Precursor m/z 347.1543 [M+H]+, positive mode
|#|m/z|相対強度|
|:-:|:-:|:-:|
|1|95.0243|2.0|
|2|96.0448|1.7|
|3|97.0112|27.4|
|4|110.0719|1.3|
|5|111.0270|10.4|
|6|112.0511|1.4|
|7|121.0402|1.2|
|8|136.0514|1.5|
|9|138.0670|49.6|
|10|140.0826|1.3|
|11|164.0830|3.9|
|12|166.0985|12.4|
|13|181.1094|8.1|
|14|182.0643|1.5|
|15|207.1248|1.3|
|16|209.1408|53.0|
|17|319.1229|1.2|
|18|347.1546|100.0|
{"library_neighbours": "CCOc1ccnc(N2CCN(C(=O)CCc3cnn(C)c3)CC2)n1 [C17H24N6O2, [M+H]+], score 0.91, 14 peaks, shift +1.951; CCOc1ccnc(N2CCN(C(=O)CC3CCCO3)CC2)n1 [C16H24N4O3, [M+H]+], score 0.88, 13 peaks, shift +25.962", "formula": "C17H22N4O2S", "smiles": "CCOc1ccnc(N2CCN(C(=O)CCc3ccsc3)CC2)n1", "name": "1-[4-(4-ethoxypyrimidin-2-yl)piperazin-1-yl]-3-(thiophen-3-yl)propan-1-one", "instrument": "Bruker timsTOF Pro 2", "collision_energy": "20/40/60 eV combined", "ccs": "178.9"}
